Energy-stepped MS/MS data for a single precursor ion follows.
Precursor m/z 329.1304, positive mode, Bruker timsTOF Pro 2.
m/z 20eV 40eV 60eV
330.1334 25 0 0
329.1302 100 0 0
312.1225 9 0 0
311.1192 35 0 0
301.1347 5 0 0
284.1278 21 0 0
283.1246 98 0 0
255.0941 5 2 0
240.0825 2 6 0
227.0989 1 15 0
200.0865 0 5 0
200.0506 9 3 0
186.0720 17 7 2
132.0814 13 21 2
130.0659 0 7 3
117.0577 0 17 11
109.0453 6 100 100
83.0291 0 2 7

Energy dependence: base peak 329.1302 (C18H18FN2O3+) at low CE -> 109.0453 (C7H6F+) at high CE.
adduct	[M+H]+
fragments	311.1192 C18H16FN2O2+; 283.1246 C17H16FN2O+; 227.0989 C14H12FN2+; 186.0720 C12H9FN+; 117.0577 C8H7N+; 109.0453 C7H6F+
formula	C18H17FN2O3
smiles	O=C(O)c1cc(C(=O)N(Cc2ccccc2F)C2CCC2)ccn1
